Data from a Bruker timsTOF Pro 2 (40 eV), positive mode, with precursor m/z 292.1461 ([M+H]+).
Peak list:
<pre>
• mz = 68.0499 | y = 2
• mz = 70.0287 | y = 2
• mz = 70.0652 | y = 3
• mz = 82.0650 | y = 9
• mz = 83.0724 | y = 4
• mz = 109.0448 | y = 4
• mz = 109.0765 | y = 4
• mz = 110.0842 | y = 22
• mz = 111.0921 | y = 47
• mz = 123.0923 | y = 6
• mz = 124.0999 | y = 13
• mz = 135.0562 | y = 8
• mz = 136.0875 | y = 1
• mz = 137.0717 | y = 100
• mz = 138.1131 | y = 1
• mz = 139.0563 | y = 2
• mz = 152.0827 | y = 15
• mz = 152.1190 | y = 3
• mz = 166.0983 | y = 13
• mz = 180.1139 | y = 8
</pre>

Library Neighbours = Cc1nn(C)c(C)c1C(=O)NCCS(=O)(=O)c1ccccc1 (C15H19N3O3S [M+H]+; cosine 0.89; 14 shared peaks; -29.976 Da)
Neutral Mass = 291.1383
Formula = C15H18FN3O2
Fragments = 111.0921 C6H11N2+, 110.0842 C6H10N2+, 109.0765 C6H9N2+
Groups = amide, benzene ring, pyrazole, aryl fluoride
Smiles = Cc1nn(C)c(C)c1C(=O)NCCOc1cccc(F)c1
